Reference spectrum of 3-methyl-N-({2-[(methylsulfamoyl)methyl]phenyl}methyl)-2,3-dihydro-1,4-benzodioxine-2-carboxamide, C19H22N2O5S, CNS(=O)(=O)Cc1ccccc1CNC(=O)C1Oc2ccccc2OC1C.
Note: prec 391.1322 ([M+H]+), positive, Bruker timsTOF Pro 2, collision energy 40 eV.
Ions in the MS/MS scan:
**mid-size peaks, 5-30%** 109.029, 105.071, 188.107, 118.066, 121.066, 146.061
**big peaks, >30%** 149.060, 120.081
Collision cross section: 187.1
